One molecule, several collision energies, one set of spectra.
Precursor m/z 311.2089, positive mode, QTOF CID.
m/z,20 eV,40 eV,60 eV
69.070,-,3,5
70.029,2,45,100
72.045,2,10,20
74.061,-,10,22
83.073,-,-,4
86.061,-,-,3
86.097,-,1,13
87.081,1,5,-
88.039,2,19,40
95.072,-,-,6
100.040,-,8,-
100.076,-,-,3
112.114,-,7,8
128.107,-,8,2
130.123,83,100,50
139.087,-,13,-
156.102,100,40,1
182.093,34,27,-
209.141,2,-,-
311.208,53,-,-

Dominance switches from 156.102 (C8H14NO2+) to 70.029 (C3H4NO+) across the collision energy range.
Q: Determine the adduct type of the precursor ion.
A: [M+H]+
Q: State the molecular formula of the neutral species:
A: C15H26N4O3
Q: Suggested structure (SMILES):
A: CCCC1CN(C(=O)NCc2noc(C(C)(C)C)n2)CCO1
